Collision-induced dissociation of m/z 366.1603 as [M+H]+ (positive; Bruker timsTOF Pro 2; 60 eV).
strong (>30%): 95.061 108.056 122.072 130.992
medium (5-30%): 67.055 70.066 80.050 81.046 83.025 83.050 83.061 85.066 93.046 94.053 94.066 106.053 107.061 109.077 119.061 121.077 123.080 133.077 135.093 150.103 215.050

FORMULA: C16H23N5O3S
SMILES: c1c(S(=O)(=O)N2CCCC2c2cnn(C)c2)cnn1C1CCOCC1
